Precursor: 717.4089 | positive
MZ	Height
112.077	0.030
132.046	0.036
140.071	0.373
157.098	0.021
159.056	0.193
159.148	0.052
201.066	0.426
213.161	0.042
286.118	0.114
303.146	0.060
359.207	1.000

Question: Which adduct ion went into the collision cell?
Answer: [2M+H]+
Question: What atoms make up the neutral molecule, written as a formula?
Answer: C19H26N4O3
Question: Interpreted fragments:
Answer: 359.207 C19H27N4O3+; 201.066 C11H9N2O2+; 140.071 C7H10NO2+
Question: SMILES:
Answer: CCN(CC(=O)NC(C)(C)C)C(=O)CCn1ncc(=O)c2ccccc21
Question: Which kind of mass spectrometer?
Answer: Bruker timsTOF Pro 2
Question: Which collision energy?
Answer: 20/40/60 eV combined
Question: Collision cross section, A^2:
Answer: 267.3
